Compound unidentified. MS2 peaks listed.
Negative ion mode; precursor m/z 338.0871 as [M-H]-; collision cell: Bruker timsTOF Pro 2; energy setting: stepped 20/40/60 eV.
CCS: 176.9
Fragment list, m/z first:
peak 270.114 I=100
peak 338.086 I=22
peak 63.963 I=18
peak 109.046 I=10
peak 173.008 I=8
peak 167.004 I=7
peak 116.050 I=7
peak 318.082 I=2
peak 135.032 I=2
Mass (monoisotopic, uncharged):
339.0941
Which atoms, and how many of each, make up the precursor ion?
C16H17FNO4S-
Note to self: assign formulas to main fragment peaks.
173.008 C7H6FO2S-, 116.050 C8H6N-, 109.046 C7H6F-, 63.963 O2S-
Which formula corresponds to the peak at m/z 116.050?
C8H6N-
Formula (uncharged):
C16H18FNO4S
How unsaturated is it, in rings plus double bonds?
8
Structure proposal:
COc1ccc(OC)c(CNS(=O)(=O)Cc2ccccc2F)c1
